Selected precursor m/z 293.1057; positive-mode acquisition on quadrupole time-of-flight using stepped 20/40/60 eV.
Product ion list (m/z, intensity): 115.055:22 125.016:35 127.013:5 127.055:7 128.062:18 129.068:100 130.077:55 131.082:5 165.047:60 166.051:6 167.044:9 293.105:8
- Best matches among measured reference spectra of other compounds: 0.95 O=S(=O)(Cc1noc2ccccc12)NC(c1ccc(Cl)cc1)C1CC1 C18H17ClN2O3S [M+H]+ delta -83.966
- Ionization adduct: [M+H]+
- Monoisotopic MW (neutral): 292.0979
- Formulas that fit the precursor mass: C15H17ClN2O2 (+1.9 ppm), C7H15F3N4O5 (-3.5 ppm), C11H10F2N8 (-4.2 ppm), C10H18Cl2N6 (+4.9 ppm), C12H17FO7 (+8.9 ppm); 42 CHNOPSFCl formulas within 10 ppm
- Elemental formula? C15H17ClN2O2
- Which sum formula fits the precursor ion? C15H18ClN2O2+
- Major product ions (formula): 165.047 C10H10Cl+, 130.077 C10H10+, 128.062 C10H8+, 127.055 C10H7+, 125.016 C7H6Cl+, 115.055 C9H7+
- Do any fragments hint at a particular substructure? 125.016 = chlorobenzyl
- Molecular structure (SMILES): CC1C(=O)N(C2CC(c3ccc(Cl)cc3)C2)C(=O)N1C
